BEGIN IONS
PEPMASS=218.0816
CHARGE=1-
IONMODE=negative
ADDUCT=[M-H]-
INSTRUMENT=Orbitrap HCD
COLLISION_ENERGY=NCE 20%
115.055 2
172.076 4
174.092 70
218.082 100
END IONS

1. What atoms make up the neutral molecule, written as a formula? C12H13NO3
2. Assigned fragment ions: 174.092 C11H12NO-; 172.076 C11H10NO-
3. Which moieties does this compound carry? carboxylic acid, amide, benzene ring
4. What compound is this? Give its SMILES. O=C(O)CNC(=O)c1ccc2c(c1)CCC2
